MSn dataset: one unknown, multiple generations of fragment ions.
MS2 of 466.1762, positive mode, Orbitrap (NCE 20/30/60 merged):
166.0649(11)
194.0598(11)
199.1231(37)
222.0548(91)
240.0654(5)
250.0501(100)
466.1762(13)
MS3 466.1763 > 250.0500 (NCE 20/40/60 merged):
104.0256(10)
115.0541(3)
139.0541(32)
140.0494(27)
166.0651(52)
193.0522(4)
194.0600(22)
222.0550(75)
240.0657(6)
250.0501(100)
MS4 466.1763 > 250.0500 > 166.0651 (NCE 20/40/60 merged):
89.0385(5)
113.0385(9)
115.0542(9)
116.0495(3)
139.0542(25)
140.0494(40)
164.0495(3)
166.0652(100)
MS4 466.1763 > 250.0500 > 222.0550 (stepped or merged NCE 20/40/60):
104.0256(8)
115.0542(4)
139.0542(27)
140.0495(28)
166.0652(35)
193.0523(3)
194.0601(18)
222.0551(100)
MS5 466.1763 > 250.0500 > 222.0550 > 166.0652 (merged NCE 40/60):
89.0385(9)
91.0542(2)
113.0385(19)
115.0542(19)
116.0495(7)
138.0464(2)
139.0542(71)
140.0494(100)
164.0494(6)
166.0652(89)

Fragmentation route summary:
C28H24N3O4+ -(C13H16N2O)-> C15H8NO3+ -(C3O3)-> C12H8N+
C28H24N3O4+ -(C13H16N2O)-> C15H8NO3+ -(CO)-> C14H8NO2+ -(C2O2)-> C12H8N+
{"adduct": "[M+H]+", "formula": "C28H23N3O4", "smiles": "O=C1Nc2ccccc2C1C1CCN(C(=O)c2cccc(N3C(=O)c4ccccc4C3=O)c2)CC1"}
